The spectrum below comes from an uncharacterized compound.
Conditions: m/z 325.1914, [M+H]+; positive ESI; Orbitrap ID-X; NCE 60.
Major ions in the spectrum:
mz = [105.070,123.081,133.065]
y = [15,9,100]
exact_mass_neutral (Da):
324.1838
Identify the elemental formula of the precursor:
C20H25N2O2+
Peak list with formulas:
133.065 C9H9O+, 105.070 C8H9+
Peak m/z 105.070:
C8H9+
Neutral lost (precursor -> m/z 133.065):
C11H16N2O
Suggest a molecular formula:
C20H24N2O2
Anyone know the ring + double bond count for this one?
10
Substructures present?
amide, benzene ring, pyridine, piperidine
Best-matching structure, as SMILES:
Cc1ccc(C)c(C(=O)N2CCCC(COc3ccncc3)C2)c1
